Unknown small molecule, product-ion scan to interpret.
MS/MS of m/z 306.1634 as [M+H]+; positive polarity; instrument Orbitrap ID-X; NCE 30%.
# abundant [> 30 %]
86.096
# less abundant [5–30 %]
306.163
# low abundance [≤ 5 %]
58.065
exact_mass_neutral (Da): 305.1562
Parent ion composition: C16H24N3OS+
Major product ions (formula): 86.096 C5H12N+
Suggest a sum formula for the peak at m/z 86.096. C5H12N+
Fragment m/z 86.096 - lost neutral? C11H12N2OS
Based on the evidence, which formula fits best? C16H23N3OS
In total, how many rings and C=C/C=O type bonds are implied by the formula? 7
Groups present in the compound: amide, tertiary amine, nitrile, thiophene
SMILES: c1(NC(=O)CN(CC)CC)sc2c(c1C#N)CCCCC2
Common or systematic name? N-(3-cyano-5,6,7,8-tetrahydro-4H-cyclohepta[b]thien-2-yl)-2-(diethylamino)acetamide
